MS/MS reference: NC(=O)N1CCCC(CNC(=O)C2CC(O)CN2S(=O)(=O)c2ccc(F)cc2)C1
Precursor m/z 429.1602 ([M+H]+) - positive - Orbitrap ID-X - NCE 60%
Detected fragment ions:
(68.0494 59) C4H6N+ / (113.0396 21) / (123.0352 29) / (141.1021 13) C7H13N2O+ / (158.9910 100) C6H4FO2S+ / (177.0015 5) / (208.1447 3) C11H18N3O+ / (244.0437 37) C10H11FNO3S+
